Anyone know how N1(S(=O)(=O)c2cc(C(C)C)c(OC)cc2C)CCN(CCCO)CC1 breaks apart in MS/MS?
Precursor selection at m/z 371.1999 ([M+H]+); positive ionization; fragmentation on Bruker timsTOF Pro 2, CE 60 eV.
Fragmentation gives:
above 30% of base peak | 99.0923 [C5H11N2+], 105.0705 [C8H9+], 91.0547 [C7H7+]
5-30% | 148.0886 [C10H12O+], 133.0652, 131.0863 [C10H11+], 102.0918 [C5H12NO+], 116.0622, 115.0547, 84.0689 [C4H8N2+], 117.0700 [C9H9+], 163.1120 [C11H15O+], 133.1017 [C10H13+], 129.0702 [C10H9+], 84.0811 [C5H10N+], 70.0660 [C4H8N+], 118.0778 [C9H10+], 103.0545 [C8H7+]
below 5% | 147.0814 [C10H11O+], 121.0654 [C8H9O+]
Collision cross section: 192.9
